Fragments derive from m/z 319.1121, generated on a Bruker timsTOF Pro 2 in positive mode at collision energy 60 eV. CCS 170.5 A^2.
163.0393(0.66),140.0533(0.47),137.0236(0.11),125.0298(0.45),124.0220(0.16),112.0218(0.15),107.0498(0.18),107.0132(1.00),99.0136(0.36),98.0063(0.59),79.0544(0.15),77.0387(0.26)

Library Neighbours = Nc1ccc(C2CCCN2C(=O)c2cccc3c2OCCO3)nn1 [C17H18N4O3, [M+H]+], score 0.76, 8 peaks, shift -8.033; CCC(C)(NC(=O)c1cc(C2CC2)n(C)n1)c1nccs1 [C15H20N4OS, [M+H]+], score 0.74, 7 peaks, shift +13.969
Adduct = [M+H]+
Neutral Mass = 318.1038
Candidate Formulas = C16H18N2O3S (+3.2 ppm), C19H14F4 (+5.2 ppm), C17H11FN6 (+6.0 ppm), C13H14N6O4 (-8.9 ppm), C15H17F3O4 (-9.7 ppm); 65 CHNOPSFCl formulas within 10 ppm
Formula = C16H18N2O3S
Fragments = 163.0393 C9H7O3+; 140.0533 C7H10NS+; 107.0132 C6H3O2+
Rdbe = 9
Smiles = CCC(C)(NC(=O)c1cccc2c1OCCO2)c1nccs1
